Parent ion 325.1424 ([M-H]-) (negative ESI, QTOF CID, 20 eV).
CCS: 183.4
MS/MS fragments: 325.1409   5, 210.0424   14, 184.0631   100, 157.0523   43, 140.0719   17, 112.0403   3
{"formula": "C16H18N6O2", "smiles": "N#Cc1cccnc1-n1cc(NC(=O)NCCC2(O)CCC2)cn1", "name": "1-[1-(3-cyanopyridin-2-yl)-1H-pyrazol-4-yl]-3-[2-(1-hydroxycyclobutyl)ethyl]urea"}
